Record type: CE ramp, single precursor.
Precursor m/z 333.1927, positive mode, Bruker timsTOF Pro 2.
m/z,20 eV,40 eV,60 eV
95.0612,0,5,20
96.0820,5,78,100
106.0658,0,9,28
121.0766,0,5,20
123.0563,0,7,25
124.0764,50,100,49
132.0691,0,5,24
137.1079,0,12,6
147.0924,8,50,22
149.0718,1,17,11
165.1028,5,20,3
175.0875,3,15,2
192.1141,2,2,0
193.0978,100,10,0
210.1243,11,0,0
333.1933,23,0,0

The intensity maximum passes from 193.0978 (C10H13N2O2+) at low energy to 96.0820 (C6H10N+) at high energy.
ADDUCT	[M+H]+
FRAGMENTS	210.1243 C10H16N3O2+, 193.0978 C10H13N2O2+, 175.0875 C10H11N2O+, 165.1028 C9H13N2O+, 149.0718 C8H9N2O+, 147.0924 C9H11N2+, 137.1079 C8H13N2+, 132.0691 C8H8N2+
FORMULA	C17H24N4O3
SMILES	Cn1cc(C(=O)NC2CC(=O)N(C3CC3)C2)c(C2CCOCC2)n1
